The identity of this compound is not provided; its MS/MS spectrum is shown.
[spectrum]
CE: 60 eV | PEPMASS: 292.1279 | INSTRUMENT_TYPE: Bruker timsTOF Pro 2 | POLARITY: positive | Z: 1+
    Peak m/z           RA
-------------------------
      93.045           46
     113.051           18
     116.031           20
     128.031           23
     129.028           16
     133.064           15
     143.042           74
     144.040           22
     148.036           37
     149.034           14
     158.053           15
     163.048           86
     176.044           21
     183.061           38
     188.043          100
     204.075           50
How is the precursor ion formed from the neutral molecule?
[M+H]+
Molecular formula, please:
C12H16F3N3O2
Structure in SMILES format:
CC(C(=O)OC(C)C)N(C)c1nccc(C(F)(F)F)n1
